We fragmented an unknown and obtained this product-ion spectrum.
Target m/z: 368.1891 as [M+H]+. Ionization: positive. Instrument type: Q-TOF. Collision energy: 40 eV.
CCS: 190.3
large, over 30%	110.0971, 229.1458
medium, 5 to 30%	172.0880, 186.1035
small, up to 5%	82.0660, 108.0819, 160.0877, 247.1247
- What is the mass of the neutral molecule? 367.1808
- Note: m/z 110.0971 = C7H12N+
- Formula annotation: C20H22FN5O
- Which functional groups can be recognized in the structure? amide; tertiary amine; benzene ring; pyridine; piperidine; aryl fluoride
- Can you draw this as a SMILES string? CC(C(=O)Nc1cccc(F)c1)N1CCC(c2nnc3ccccn23)CC1
